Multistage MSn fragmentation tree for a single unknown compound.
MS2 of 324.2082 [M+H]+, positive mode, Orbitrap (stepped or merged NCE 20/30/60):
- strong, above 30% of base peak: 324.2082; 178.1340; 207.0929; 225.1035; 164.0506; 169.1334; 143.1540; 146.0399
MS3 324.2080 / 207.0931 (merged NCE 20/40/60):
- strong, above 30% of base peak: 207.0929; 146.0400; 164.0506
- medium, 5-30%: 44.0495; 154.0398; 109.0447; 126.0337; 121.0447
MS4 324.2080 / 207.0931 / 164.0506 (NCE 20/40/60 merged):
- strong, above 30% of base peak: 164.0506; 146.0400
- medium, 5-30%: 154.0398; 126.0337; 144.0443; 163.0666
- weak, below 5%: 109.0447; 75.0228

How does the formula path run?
C17H27FN3O2+, minus C6H15NO gives C11H12FN2O+, minus C2H5N gives C9H7FNO+
Suggest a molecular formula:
C17H26FN3O2
SMILES:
CN(CCNC(=O)NCC(O)c1cccc(F)c1)C1CCCC1
